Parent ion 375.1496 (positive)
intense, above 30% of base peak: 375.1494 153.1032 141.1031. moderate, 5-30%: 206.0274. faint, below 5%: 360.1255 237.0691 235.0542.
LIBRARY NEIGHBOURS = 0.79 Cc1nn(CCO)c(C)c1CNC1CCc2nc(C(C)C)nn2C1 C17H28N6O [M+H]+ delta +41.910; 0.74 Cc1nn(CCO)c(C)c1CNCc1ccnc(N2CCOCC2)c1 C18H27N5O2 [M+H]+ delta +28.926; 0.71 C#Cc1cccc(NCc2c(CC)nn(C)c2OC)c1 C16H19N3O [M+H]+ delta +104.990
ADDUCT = [M+H]+
NEUTRAL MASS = 374.1413
CANDIDATE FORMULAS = C17H30Cl2F2S (+2.6 ppm), C18H22N4O3S (+2.8 ppm), C11H16F6N8 (+5.6 ppm), C15H26N4O3S2 (-6.2 ppm), C13H22F4N4O2S (+6.3 ppm); 102 CHNOPSFCl formulas within 10 ppm
FORMULA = C18H22N4O3S
FRAGMENTS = 206.0274 C10H8NO2S+, 153.1032 C8H13N2O+, 141.1031 C7H13N2O+
GROUPS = amide; methoxy; furan; pyrazole; thiazole
SMILES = CCc1nn(C)c(OC)c1CNC(=O)c1sc(-c2ccc(C)o2)nc1C
INSTRUMENT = Bruker timsTOF Pro 2
COLLISION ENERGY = 20 eV
CCS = 197.4
